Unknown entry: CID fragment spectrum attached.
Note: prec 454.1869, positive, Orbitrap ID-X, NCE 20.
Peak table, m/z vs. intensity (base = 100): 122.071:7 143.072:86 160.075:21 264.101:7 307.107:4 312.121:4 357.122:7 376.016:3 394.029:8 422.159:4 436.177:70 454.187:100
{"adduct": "[M+H]+", "neutral_mass": "453.1801", "precursor_ion": "C26H24N5O3+", "fragments": "436.177 C26H22N5O2+; 160.075 C10H10NO+; 143.072 C10H9N+", "neutral_losses": "H2O (water) to 436.177", "formula": "C26H23N5O3", "rdbe": "18", "groups": "amide, methoxy, benzene ring, pyridine, pyrazole, pyrimidine", "smiles": "COc1ccc(NC(=O)c2cc(C)nc3cc(C)nn23)cc1OCc1ccc2ccccc2n1"}
